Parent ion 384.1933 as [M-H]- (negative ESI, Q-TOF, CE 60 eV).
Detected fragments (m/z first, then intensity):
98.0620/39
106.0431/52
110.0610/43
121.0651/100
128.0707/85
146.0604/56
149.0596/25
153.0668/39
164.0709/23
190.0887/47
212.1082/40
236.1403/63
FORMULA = C21H27N3O4
SMILES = CCc1ccc(O)c(C(=O)N2CCCCC2c2nnc(C3CCOCC3)o2)c1
